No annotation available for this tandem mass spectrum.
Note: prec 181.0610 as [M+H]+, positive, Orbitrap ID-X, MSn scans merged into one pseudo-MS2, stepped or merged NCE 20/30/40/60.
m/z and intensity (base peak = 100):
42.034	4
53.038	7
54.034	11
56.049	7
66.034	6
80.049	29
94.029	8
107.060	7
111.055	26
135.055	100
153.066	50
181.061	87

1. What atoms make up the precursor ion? C8H9N2O3+
2. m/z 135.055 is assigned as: C7H7N2O+
3. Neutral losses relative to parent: CO (carbon monoxide) to 153.066, CH2O2 (formic acid (or H2O + CO)) to 135.055
4. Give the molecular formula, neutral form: C8H8N2O3
5. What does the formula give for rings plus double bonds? 6
6. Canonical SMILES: CC(=O)Nc1ccc(C(=O)O)nc1
